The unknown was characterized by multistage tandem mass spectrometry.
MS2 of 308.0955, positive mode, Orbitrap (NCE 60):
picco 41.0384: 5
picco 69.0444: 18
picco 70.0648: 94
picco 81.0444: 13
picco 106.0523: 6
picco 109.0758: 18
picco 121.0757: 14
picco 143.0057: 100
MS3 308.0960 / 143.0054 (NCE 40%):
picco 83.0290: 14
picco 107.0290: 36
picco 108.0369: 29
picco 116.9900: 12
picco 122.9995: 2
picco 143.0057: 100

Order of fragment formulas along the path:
C15H16ClFN3O+, minus C8H11N3O gives C7H5ClF+
ADDUCT: [M+H]+
FORMULA: C15H15ClFN3O
SMILES: O=C(Cc1c(F)cccc1Cl)N1CC(Cn2ccnc2)C1
